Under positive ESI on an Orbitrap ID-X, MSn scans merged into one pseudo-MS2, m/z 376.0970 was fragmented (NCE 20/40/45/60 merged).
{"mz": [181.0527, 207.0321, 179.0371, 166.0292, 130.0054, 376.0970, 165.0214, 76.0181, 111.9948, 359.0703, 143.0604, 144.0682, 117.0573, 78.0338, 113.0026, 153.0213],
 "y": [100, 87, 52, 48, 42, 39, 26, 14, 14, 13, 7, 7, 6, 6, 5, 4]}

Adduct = [M+H]+
Formula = C17H15ClFN5O2
Smiles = CCc1nc2ccc(Cl)cn2c1C(=O)Nc1ccc(F)c(NC(N)=O)c1
